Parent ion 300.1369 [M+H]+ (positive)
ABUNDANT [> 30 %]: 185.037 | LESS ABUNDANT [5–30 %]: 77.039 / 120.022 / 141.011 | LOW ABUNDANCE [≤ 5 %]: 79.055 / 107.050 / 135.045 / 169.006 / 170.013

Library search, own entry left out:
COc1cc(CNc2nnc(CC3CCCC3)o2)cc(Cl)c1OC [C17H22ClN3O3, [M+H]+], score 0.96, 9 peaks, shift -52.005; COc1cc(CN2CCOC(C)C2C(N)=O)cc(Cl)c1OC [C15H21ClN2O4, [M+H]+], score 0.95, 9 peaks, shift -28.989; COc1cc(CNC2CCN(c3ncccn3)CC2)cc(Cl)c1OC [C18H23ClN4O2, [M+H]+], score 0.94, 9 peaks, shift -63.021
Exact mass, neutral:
299.1288
Which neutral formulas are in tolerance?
C8H22ClN7OS (+0.4 ppm), C15H22ClNO3 (+2.7 ppm), C13H18F5NO (-4.1 ppm), C9H23ClN5O2P (+6.1 ppm); 30 CHNOPSFCl formulas within 10 ppm
Give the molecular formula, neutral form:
C15H22ClNO3
Formula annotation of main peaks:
185.037 C9H10ClO2+, 141.011 C7H6ClO+, 77.039 C6H5+
What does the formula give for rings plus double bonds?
5
Write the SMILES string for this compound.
COc1cc(CNC(C)C2CCCO2)cc(Cl)c1OC
MS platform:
Bruker timsTOF Pro 2
Collision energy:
40 eV
Collision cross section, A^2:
172.3
